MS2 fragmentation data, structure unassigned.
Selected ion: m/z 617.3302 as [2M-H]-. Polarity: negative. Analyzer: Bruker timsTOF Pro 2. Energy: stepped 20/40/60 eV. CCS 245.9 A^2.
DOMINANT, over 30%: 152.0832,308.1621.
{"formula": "C15H23N3O4", "groups": "carboxylic acid, methoxy, pyrimidine", "name": "3-{[2-(methoxymethyl)-6-methylpyrimidin-4-yl]amino}-2-(oxan-4-yl)propanoic acid", "smiles": "COCc1nc(C)cc(NCC(C(=O)O)C2CCOCC2)n1"}
